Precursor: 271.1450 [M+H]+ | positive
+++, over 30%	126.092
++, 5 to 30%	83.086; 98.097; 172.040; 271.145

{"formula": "C16H18N2O2", "precursor_ion": "C16H19N2O2+", "fragments": "172.040 C10H6NO2+, 126.092 C7H12NO+, 98.097 C6H12N+, 83.086 C6H11+", "smiles": "O=C(Oc1cccc2cccnc12)N1CCCCCC1", "name": "quinolin-8-yl azepane-1-carboxylate", "instrument": "Bruker timsTOF Pro 2", "collision_energy": "20 eV", "ccs": "161.1"}
